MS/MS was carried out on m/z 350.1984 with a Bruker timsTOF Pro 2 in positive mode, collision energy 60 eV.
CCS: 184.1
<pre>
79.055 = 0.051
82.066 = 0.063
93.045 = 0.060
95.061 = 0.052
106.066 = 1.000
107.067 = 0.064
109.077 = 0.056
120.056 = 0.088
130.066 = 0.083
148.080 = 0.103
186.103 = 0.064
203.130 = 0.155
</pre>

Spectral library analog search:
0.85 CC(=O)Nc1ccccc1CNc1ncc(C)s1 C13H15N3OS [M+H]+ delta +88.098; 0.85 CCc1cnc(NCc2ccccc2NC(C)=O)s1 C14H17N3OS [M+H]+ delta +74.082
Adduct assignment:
[M+H]+
How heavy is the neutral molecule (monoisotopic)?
349.1903
Molecular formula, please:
C20H23N5O
2D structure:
CC(=O)Nc1ccccc1CN1CCC(c2nnc3ccccn23)CC1
Identified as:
N-{2-[(4-{[1,2,4]triazolo[4,3-a]pyridin-3-yl}piperidin-1-yl)methyl]phenyl}acetamide
